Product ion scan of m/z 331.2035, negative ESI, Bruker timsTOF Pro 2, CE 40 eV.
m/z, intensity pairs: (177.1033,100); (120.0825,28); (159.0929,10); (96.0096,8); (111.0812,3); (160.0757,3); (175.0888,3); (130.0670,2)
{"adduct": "[M-H]-", "formula": "C19H28N2O3", "smiles": "CCc1ccccc1NC(=O)CNC(=O)COC1CCCCC1C"}
